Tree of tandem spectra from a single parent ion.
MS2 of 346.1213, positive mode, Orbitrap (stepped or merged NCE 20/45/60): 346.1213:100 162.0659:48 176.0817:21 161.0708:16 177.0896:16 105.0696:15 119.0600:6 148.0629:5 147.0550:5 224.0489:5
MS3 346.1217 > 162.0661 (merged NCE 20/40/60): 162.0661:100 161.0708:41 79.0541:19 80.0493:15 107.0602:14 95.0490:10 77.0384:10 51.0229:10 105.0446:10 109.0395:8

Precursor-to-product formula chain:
C17H20N3O3S+ -(C9H12O2S)-> C8H8N3O+
Which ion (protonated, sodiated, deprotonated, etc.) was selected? [M+H]+. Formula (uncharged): C17H19N3O3S. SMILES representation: C(NS(=O)(=O)Cc1cccc(C)c1)c1ccc(-c2ccnn2C)o1.
